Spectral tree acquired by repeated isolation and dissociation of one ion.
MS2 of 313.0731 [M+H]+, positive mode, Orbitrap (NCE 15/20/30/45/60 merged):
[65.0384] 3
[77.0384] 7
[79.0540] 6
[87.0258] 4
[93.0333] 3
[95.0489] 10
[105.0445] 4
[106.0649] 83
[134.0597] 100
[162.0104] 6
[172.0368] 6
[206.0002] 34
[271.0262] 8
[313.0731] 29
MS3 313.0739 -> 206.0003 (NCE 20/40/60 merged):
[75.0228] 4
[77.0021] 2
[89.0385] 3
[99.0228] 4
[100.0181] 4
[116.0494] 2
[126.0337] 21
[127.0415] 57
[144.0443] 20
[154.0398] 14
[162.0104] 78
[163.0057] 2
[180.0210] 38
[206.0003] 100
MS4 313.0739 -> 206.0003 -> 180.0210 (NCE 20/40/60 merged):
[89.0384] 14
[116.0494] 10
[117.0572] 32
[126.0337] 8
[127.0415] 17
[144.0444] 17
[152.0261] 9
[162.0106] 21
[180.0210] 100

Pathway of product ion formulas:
C17H14ClN2O2+ -(C7H9N)-> C10H5ClNO2+
Q: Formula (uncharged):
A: C17H13ClN2O2
Q: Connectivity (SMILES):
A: CN(C(=O)Oc1ccc(Cl)c2cccnc12)c1ccccc1
